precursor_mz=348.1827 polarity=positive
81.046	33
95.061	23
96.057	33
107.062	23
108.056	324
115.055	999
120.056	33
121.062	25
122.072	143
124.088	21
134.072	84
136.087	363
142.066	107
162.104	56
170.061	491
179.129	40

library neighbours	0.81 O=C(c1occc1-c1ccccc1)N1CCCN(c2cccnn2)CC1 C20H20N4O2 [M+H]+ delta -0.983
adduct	[M+H]+
candidate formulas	C20H21N5O (+2.3 ppm), C20H29NS2 (+3.7 ppm), C10H27F2N7S2 (+4.8 ppm), C16H27ClFN3O2 (-6.2 ppm), C9H23F2N7O5 (+7.3 ppm); 39 CHNOPSFCl formulas within 10 ppm
formula	C20H21N5O
smiles	O=C(c1ccc(-c2ccccc2)[nH]1)N1CCCN(c2cccnn2)CC1
instrument	Bruker timsTOF Pro 2
collision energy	60 eV
ccs	181.5
